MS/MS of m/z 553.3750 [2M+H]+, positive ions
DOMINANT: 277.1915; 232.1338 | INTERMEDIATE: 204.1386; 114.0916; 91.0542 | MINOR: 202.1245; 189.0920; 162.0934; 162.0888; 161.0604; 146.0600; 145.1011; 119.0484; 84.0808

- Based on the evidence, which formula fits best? C16H24N2O2
- Major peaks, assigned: 277.1915 C16H25N2O2+; 232.1338 C14H18NO2+; 204.1386 C13H18NO+; 114.0916 C6H12NO+; 91.0542 C7H7+
- Notable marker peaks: 91.0542 = benzyl/tropylium
- Rings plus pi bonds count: 6
- Exam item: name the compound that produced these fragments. dimethyl({[4-(6-methyl-1,4-oxazepane-4-carbonyl)phenyl]methyl})amine
- Translate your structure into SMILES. CC1COCCN(C(=O)c2ccc(CN(C)C)cc2)C1
- Which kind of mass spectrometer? Bruker timsTOF Pro 2
- Which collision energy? stepped 20/40/60 eV
- Collision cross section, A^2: 238.3
